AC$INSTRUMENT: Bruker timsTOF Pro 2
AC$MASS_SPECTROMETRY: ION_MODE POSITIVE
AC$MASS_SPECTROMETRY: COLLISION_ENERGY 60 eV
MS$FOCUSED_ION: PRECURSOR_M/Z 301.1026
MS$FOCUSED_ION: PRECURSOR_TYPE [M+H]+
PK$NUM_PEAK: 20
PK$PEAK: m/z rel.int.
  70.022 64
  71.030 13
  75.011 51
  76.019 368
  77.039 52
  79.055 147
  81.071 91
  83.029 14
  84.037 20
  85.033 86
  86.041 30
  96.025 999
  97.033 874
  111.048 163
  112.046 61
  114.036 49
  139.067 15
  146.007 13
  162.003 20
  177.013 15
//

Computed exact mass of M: 300.0944. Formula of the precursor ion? C13H18FN2O3S+. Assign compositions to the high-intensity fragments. 96.025 C5H3FN+, 81.071 C6H9+. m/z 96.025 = C5H3FN+. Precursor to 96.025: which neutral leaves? C8H15NO3S. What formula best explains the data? C13H17FN2O3S. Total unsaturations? 6. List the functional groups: sulfonamide, pyridine, morpholine, aryl fluoride. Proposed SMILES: C1CCCC12COCCN2S(=O)(=O)c1cncc(F)c1.
